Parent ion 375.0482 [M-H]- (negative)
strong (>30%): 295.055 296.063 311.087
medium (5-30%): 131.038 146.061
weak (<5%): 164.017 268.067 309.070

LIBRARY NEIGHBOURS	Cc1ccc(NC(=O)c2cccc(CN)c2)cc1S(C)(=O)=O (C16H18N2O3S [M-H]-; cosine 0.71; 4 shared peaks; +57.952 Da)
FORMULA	C17H16N2O4S2
FRAGMENTS	311.087 C17H15N2O2S-, 296.063 C16H12N2O2S-, 295.055 C16H11N2O2S-
RDBE	11
SMILES	COc1cccc(Cc2nc3sc4c(c3c(=O)[nH]2)CCS(=O)(=O)C4)c1
INSTRUMENT	Bruker timsTOF Pro 2
COLLISION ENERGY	40 eV
CCS	189.3
